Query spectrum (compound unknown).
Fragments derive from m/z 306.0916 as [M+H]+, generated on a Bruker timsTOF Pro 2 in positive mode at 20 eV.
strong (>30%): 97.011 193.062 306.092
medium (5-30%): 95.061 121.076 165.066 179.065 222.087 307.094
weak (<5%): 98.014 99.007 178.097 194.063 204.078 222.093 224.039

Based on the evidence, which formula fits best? C14H15N3O3S. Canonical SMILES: Cn1cc(C2C(C(=O)O)CC(=O)N2Cc2ccsc2)cn1.
